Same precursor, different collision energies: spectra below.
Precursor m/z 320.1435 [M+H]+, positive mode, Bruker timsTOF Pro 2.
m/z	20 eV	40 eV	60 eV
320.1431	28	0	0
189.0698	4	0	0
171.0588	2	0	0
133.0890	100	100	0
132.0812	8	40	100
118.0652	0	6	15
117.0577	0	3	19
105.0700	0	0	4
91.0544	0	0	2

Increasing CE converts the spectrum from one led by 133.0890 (C9H11N+) to one led by 132.0812 (C9H10N+).
{"fragments": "133.0890 C9H11N+; 132.0812 C9H10N+; 118.0652 C8H8N+; 117.0577 C8H7N+", "formula": "C16H21N3O2S", "smiles": "Cc1cccc2c1N(S(=O)(=O)c1cn(CC(C)C)cn1)CC2", "name": "7-methyl-1-{[1-(2-methylpropyl)-1H-imidazol-4-yl]sulfonyl}-2,3-dihydro-1H-indole"}
